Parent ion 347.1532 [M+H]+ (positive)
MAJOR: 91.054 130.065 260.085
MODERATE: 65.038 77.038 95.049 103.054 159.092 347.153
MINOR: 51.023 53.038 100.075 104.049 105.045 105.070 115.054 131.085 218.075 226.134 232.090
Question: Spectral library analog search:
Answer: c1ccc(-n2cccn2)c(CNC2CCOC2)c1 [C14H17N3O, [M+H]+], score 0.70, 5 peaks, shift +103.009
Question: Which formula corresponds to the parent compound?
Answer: C17H22N4O2S
Question: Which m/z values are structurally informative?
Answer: 100.075 = methylene-morpholinium; 91.054 = benzyl/tropylium; 77.038 = phenyl
Question: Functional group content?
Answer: amide, thioether, benzene ring, morpholine
Question: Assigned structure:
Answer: Cn1c(CCc2ccccc2)nnc1SCC(=O)N1CCOCC1
Question: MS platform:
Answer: Orbitrap ID-X, MSn scans merged into one pseudo-MS2
Question: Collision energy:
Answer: NCE 20/30/40/60 merged
